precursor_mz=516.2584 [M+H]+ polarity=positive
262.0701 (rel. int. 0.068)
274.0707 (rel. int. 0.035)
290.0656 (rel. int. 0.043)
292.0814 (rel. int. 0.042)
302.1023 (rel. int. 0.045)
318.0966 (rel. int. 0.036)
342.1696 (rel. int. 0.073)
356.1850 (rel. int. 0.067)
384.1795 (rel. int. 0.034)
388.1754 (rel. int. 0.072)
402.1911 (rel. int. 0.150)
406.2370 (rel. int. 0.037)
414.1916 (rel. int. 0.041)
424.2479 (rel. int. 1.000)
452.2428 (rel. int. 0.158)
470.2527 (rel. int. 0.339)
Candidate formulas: C19H34ClF4N9O (+0.1 ppm), C22H38FN7O2S2 (-0.2 ppm), C28H37NO8 (-1.5 ppm), C27H35F2N5OS (-3.7 ppm), C29H33N5O4 (-4.1 ppm); 102 CHNOPSFCl formulas within 5 ppm. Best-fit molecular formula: C28H37NO8. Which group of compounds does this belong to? Amino acids, peptides, and analogues. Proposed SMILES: CC(C)=CCCC(C)=CCCC1(C)Oc2c(c(O)cc3c2CN(C(CCC(=O)O)C(=O)O)C3=O)CC1O. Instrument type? Orbitrap ID-X. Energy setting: 30% (normalized).
